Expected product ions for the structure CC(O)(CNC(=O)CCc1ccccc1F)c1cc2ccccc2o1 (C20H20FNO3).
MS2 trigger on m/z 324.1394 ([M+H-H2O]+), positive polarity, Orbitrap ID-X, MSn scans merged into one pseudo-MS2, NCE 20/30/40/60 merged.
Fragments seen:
peakList <- data.frame(productMz = c(174.0913, 159.0678, 105.0698, 133.0647, 42.0338, 103.0541, 123.0603, 128.0619, 129.0698, 131.0491, 130.0650, 324.1375, 95.0490, 81.0572, 79.0541, 80.0494),
  intensity = c(100, 22, 21, 19, 17, 15, 13, 13, 13, 9, 9, 8, 7, 6, 5, 5),
  ann = c("C11H12NO+", "C10H9NO+", "C8H9+", "C9H9O+", "C2H4N+", "C8H7+", "C8H8F+", "C10H8+", "C10H9+", "C9H7O+", "C9H8N+", "C20H19FNO2+", NA, "C5H7N+", "C6H7+", "C5H6N+"))
